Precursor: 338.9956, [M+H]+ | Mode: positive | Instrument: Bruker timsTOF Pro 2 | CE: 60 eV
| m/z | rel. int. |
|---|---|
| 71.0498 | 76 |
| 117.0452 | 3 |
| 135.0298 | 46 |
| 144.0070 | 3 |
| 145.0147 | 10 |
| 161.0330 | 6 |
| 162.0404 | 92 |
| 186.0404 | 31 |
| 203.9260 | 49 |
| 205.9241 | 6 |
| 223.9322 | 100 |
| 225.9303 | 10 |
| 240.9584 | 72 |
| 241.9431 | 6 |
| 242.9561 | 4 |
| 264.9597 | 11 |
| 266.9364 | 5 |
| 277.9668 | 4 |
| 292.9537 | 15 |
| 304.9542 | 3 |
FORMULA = C11H10BrF3N2O2
SMILES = O=C(Nc1cc(C(F)(F)F)c(Br)cn1)C1CCCO1
